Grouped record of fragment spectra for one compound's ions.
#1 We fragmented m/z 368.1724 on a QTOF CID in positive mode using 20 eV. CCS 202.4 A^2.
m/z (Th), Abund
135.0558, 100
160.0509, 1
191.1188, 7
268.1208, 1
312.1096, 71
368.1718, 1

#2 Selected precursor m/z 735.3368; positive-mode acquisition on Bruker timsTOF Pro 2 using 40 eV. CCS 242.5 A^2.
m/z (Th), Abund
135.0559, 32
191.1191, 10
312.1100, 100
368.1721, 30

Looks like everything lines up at 367.1651 from 368.1724 as [M+H]+, 367.1648 from 735.3368 as [2M+H]+ neutral.
Write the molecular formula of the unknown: C19H21N5O3
Give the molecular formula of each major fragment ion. from the [2M+H]+ precursor, 368.1721 C19H22N5O3+, 312.1100 C15H14N5O3+, 191.1191 C11H15N2O+, 135.0559 C7H7N2O+
Translate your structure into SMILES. CC(C)(C)n1nc(C(=O)Nc2ccc(-c3noc(=O)[nH]3)cc2)cc1C1CC1
